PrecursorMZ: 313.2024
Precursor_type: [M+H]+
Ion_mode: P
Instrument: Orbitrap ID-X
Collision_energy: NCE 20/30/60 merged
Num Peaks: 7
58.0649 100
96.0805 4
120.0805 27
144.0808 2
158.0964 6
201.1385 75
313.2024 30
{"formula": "C18H24N4O", "groups": "tertiary amine, aniline nitrogen, benzene ring, pyrrolidine", "smiles": "CC(C)c1noc(CN2CC3CN(c4ccccc4)CC3C2)n1"}
